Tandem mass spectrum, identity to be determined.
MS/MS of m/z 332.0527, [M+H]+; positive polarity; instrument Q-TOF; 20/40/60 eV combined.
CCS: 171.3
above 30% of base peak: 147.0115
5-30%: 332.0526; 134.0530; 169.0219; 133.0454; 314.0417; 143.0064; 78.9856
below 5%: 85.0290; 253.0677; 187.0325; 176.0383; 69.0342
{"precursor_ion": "C14H16ClFNO3S+", "formula": "C14H15ClFNO3S", "rdbe": "7", "smiles": "CS(=O)(=O)C1(C(=O)NC2CC2c2c(F)cccc2Cl)CC1"}
